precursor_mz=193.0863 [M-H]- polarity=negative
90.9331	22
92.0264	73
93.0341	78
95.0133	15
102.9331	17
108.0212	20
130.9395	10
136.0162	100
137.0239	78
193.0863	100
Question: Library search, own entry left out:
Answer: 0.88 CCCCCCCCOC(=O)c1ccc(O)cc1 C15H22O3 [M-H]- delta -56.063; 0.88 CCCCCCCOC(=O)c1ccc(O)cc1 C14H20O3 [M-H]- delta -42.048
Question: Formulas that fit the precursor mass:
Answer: C6H15ClN4O (+0.7 ppm), C5H15N4O2P (+1.6 ppm), C9H16F2S (-2.6 ppm), C11H14O3 (-3.7 ppm)
Question: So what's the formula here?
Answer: C11H14O3
Question: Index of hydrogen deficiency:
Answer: 5
Question: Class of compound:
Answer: Benzenoids > Benzene and substituted derivatives > Benzoic acids and derivatives
Question: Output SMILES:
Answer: c1cc(C(=O)OCCCC)ccc1O
Question: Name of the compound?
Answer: Butyl 4-hydroxybenzoate
Question: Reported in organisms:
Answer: Strychnos cathayensis, Carica papaya
Question: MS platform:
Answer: Orbitrap ID-X
Question: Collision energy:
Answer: NCE 30
